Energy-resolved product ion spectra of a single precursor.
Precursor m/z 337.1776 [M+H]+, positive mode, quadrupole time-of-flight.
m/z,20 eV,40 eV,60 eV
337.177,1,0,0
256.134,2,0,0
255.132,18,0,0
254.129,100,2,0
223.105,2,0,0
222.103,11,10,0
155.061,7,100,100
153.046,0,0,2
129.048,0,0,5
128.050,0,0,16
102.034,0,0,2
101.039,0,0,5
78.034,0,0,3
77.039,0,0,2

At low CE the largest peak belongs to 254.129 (C15H16N3O+); by high CE, 155.061 (C10H7N2+) is largest.
Q: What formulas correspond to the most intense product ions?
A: 254.129 C15H16N3O+; 222.103 C14H12N3+; 155.061 C10H7N2+; 128.050 C9H6N+
Q: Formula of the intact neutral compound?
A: C18H20N6O
Q: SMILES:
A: COC1CC(c2nncn2C)N(Cc2cn3ccccc3c2C#N)C1
